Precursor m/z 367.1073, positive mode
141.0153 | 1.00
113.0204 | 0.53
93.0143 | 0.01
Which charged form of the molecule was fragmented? [M+H]+
Neutral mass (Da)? 366.0991
MolecularFormula: C18H14F4N2O2
PRECURSOR_FORMULA: C18H15F4N2O2+
What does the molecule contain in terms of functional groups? amide, benzene ring, piperazine, aryl fluoride
Output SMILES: C(=O)(c1ccc(F)cc1F)N1CCN(C(=O)c2ccc(F)cc2F)CC1
Instrument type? Bruker timsTOF Pro 2
Which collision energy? 60 eV
Collision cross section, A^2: 181.1
